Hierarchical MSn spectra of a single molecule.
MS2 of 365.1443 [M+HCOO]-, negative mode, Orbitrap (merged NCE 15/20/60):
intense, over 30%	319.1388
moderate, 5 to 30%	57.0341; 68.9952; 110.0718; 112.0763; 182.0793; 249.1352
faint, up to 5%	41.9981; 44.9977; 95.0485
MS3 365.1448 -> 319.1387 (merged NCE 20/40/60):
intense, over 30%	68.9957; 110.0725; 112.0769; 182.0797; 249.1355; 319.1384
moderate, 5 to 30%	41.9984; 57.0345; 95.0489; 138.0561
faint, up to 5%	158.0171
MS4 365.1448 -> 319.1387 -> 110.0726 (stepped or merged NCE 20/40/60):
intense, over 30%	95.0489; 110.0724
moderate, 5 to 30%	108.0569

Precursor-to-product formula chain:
C14H20F3N4O4- -(CH2O2)-> C13H18F3N4O2- -(C8H10F3NO2)-> C5H8N3-
- Which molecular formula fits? C13H19F3N4O2
- Annotation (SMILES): Cc1cc(NC(=O)N2CCCC(O)(C(F)(F)F)CC2)n(C)n1
